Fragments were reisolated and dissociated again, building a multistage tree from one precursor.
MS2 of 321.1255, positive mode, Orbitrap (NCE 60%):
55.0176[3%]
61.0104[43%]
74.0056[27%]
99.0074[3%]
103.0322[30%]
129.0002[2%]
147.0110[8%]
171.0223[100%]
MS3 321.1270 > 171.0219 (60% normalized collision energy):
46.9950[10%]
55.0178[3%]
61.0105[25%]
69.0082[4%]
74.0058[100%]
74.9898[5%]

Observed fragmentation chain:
C16H21N2O3S+ -(C10H14O)-> C6H7N2O2S+
Precursor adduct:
[M+H]+
Elemental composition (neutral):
C16H20N2O3S
Report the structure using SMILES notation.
CCCOc1ccc(Cc2c(O)nc(SC)[nH]c2=O)cc1C
Which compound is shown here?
5-(3-methyl-4-propoxybenzyl)-2-(methylsulfanyl)-4,6-pyrimidinediol
